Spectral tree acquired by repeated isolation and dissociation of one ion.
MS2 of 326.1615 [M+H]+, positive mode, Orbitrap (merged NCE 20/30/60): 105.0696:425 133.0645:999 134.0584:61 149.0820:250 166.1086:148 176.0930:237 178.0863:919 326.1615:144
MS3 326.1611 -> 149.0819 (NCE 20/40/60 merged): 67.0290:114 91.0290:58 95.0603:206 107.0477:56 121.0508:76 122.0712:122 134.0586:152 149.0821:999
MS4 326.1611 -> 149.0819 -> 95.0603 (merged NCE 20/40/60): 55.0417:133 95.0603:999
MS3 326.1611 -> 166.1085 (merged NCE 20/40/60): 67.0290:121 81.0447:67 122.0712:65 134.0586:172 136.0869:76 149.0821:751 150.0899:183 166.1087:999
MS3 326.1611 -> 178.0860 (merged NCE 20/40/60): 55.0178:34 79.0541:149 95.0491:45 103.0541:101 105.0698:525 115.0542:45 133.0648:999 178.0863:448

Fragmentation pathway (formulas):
C17H20N5O2+ -(C10H11NO2)-> C7H9N4+ -(C2H2N2)-> C5H7N2+
C17H20N5O2+ -(C10H8O2)-> C7H12N5+
C17H20N5O2+ -(C7H8N4)-> C10H12NO2+
FORMULA	C17H19N5O2
SMILES	CCc1nn(C)c2n[nH]c(NC(=O)C3CCc4cccc(O)c43)c12
NAME	N-{4-ethyl-6-methyl-1H,6H-[1,2]diazolo[3,4-c]pyrazol-3-yl}-7-hydroxy-2,3-dihydro-1H-indene-1-carboxamide
